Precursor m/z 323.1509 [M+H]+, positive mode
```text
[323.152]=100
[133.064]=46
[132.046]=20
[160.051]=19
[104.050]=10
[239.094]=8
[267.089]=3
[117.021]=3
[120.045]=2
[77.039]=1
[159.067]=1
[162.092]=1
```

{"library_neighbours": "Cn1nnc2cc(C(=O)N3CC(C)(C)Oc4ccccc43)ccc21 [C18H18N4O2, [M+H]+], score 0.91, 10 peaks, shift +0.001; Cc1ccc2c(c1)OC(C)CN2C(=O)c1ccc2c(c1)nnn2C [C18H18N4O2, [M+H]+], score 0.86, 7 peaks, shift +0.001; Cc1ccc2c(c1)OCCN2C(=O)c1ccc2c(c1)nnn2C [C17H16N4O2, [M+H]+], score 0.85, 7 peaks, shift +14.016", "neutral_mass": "322.1430", "candidate_formulas": "C13H21F3N4S (-0.9 ppm), C18H18N4O2 (+2.0 ppm), C17H22O6 (+6.2 ppm), C15H24F2O3S (+6.8 ppm), C9H21F3N4O5 (-8.6 ppm); 39 CHNOPSFCl formulas within 10 ppm", "formula": "C18H18N4O2", "fragments": "160.051 C8H6N3O+, 133.064 C9H9O+, 132.046 C8H6NO+", "smiles": "c1c(C(=O)N2CC(CC)Oc3ccccc32)ccc2c1nnn2C", "name": "2-ethyl-4-(1-methyl-1H-1,2,3-benzotriazole-5-carbonyl)-3,4-dihydro-2H-1,4-benzoxazine", "instrument": "Bruker timsTOF Pro 2", "collision_energy": "stepped 20/40/60 eV", "ccs": "180.1"}
